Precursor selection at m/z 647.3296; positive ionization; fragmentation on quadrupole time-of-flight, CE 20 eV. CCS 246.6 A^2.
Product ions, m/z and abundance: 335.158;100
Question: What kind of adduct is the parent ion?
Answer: [2M+Na]+
Question: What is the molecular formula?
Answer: C16H20N6O
Question: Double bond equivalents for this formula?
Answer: 10
